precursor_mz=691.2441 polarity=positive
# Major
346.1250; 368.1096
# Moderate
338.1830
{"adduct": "[2M+H]+", "formula": "C19H17F2NO3", "rdbe": "11", "instrument": "Bruker timsTOF Pro 2", "collision_energy": "20 eV", "ccs": "251.3"}
